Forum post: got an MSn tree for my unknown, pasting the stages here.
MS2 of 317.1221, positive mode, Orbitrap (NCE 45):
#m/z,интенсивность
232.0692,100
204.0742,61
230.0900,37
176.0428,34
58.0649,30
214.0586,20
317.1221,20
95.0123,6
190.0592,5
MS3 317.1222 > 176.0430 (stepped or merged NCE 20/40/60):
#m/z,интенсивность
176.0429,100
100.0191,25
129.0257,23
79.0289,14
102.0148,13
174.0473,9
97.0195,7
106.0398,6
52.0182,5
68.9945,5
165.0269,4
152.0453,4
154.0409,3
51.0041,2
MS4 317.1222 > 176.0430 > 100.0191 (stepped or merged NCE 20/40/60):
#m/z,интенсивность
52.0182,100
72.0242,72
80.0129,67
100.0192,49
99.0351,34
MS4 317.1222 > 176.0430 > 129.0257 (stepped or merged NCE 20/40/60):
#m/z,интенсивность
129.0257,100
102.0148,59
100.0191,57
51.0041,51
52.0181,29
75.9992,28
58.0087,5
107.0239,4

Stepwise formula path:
C13H16F3N4O2+ -(C7H11NO2)-> C6H5F3N3+ -(CH2FN)-> C5H3F2N2+
Q: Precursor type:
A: [M+H]+
Q: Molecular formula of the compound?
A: C13H15F3N4O2
Q: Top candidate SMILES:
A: O=C(NC1CC1)C1CN(c2nccc(C(F)(F)F)n2)CCO1
Q: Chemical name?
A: N-cyclopropyl-4-[4-(trifluoromethyl)pyrimidin-2-yl]morpholine-2-carboxamide
